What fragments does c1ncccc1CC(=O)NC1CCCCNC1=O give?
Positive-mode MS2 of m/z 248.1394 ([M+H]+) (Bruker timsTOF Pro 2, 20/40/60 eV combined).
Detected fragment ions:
65.039=6% 84.081=96% 92.050=38% 93.057=14% 111.093=2% 112.076=2% 119.061=5% 120.045=100% 129.103=81% 230.129=5% 248.140=64%
